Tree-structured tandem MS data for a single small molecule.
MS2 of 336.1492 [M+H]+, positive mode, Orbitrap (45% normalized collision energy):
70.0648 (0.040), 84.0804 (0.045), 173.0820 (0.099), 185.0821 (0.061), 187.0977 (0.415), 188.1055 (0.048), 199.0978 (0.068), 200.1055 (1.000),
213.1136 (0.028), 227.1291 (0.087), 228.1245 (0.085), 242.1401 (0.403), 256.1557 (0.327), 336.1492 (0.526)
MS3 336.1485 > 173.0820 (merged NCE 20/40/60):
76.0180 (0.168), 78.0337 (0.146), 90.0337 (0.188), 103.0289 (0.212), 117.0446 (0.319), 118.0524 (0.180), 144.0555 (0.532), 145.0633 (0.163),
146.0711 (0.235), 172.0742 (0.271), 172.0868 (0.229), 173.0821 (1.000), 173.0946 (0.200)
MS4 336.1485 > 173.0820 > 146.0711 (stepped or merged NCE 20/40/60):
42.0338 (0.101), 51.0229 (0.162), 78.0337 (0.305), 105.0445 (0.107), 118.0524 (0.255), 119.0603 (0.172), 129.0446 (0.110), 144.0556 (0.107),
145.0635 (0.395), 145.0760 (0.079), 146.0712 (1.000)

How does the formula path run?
C15H22N5O2S+ -(C6H13NO2S)-> C9H9N4+ -(CHN)-> C8H8N3+
Formula	C15H21N5O2S
Smiles	Cc1nc(N2CCC(N(C)S(C)(=O)=O)CC2)c2ccncc2n1
